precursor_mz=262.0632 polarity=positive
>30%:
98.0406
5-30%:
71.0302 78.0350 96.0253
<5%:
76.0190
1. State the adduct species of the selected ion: [M+H]+
2. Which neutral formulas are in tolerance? C12H8FN3O3 (+3.7 ppm), C6H10F3N3O5 (-5.1 ppm), C8H7N9S (+5.4 ppm), C10H5F2N7 (-5.8 ppm), C6H17Cl2N5S (-8.6 ppm); 32 CHNOPSFCl formulas within 10 ppm
3. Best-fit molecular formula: C12H8FN3O3
4. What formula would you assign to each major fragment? 98.0406 C5H5FN+; 96.0253 C5H3FN+
5. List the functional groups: pyridine; furan; aryl fluoride
6. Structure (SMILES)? O=c1ccc(F)cn1Cc1nc(-c2ccoc2)no1
7. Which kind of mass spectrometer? Bruker timsTOF Pro 2
8. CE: 60 eV
9. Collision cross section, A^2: 153.6
